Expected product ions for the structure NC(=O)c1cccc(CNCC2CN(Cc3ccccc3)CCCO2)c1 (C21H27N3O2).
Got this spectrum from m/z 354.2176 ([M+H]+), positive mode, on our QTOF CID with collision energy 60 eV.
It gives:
0-5%: 77.039 / 79.054
5-30%: 106.066
30-100%: 91.055 / 134.060
Ion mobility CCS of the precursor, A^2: 179.6
